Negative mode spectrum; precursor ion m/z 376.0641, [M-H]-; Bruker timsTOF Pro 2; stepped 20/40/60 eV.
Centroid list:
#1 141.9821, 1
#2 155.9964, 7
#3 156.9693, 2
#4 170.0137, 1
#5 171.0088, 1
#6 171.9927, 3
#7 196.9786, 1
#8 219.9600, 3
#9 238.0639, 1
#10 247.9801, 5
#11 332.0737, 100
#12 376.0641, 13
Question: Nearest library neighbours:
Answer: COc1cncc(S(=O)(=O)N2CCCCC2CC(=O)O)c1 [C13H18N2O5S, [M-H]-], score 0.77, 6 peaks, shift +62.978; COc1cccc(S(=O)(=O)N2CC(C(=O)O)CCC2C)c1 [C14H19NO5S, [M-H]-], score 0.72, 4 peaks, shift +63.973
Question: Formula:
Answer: C15H20ClNO6S
Question: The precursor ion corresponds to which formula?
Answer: C15H19ClNO6S-
Question: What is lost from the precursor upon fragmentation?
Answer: CO2 (carbon dioxide) to 332.0737
Question: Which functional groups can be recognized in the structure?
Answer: carboxylic acid; methoxy; sulfonamide; benzene ring; piperidine; aryl chloride
Question: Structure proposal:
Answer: COc1cc(Cl)c(S(=O)(=O)N2CCCCC2CC(=O)O)cc1OC
